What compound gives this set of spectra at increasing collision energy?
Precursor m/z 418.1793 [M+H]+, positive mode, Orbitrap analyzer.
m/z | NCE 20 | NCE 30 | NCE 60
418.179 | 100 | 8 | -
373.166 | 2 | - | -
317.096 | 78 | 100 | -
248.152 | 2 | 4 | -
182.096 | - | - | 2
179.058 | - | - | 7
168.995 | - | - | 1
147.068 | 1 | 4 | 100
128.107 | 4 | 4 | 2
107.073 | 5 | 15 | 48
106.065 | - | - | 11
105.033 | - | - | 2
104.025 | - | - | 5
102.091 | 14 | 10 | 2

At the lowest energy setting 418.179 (C21H28N3O4S+) is the base peak; at the highest, 147.068 (C9H9NO+) is.
- Product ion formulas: 317.096 C16H17N2O3S+, 147.068 C9H9NO+, 107.073 C7H9N+, 106.065 C7H8N+, 102.091 C5H12NO+
- Molecular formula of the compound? C21H27N3O4S
- What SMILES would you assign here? CC1CN(CCNC(=O)c2cccc(S(=O)(=O)N(C)c3ccccc3)c2)CCO1
